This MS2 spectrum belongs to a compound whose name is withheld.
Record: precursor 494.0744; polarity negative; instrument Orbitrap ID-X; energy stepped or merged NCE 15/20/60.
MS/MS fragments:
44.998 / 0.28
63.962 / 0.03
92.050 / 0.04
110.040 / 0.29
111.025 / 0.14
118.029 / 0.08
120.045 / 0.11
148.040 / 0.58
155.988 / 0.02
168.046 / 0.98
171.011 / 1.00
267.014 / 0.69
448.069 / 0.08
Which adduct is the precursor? [M+HCOO]-. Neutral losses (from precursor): CH2O2 (formic acid from the adduct) to 448.069. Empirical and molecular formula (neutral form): C21H20FNO5S2. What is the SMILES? COc1ccc(S(=O)(=O)C(CNC(=O)COc2ccccc2F)c2cccs2)cc1.
